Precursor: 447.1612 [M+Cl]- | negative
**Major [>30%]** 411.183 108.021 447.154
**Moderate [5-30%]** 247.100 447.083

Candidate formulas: C24H29ClN2O2 (+0.1 ppm), C20H30FN2O4P (-2.2 ppm), C12H26F2N10O2S (-2.7 ppm), C19H29ClF4N2O (+3.3 ppm); 53 CHNOPSFCl formulas within 5 ppm. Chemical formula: C24H29ClN2O2. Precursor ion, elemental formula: C24H29Cl2N2O2-. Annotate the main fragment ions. 411.183 C24H28ClN2O2-; 247.100 C14H16ClN2-. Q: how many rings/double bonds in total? 11. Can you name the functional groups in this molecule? secondary amine, benzene ring, indole, aryl chloride. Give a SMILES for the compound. CC(C)(Cc1c[nH]c2ccc(Cl)cc12)NCCOc1ccccc1OCC1CC1. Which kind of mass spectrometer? Orbitrap ID-X. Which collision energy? stepped or merged NCE 15/20/60.
